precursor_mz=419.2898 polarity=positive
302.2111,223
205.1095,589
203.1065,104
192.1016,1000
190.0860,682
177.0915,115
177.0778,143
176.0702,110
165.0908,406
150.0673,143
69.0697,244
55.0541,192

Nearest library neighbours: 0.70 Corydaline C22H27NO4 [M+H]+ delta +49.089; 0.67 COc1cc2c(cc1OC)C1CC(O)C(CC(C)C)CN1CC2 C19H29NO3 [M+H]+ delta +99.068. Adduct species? [M+H]+. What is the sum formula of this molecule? C24H38N2O4. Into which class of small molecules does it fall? Organic acids and derivatives > Carboxylic acids and derivatives. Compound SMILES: COc1cc2c(cc1OC)C1CC(OC(=O)C(N)C(C)C)C(CC(C)C)CN1CC2. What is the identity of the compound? Valbenazine. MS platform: Orbitrap ID-X. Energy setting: NCE 60.
